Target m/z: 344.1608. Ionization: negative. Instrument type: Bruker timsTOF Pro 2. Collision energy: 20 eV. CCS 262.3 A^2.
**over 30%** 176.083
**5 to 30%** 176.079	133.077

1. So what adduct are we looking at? [M-H]-
2. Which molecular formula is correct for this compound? C18H23N3O4
3. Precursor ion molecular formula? C18H22N3O4-
4. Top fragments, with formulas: 176.083 C9H10N3O-; 133.077 C8H9N2-
5. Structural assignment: C1CCCCCC1(C(=O)O)C(=O)Nc1ccc2c(c1)N(C(N)=O)CC2
